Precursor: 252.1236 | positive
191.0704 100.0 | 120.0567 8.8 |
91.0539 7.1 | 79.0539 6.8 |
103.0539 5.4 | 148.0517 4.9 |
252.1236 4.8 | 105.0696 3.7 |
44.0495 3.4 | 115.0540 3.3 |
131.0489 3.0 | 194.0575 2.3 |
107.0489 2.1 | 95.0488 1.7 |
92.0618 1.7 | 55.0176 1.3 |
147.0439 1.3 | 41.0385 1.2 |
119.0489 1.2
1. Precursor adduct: [M+H]+
2. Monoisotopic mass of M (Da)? 251.1158
3. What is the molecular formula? C13H17NO4
4. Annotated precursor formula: C13H18NO4+
5. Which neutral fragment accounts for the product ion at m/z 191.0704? C2H7NO
6. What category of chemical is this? Benzenoids > Benzene and substituted derivatives > Benzoic acids and derivatives
7. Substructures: amide; phenol; alcohol; methoxy; benzene ring
8. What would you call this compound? Alibendol
9. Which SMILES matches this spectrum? c1c(CC=C)cc(OC)c(O)c1C(=O)NCCO
10. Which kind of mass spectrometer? Orbitrap ID-X
11. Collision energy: merged NCE 20/30/60
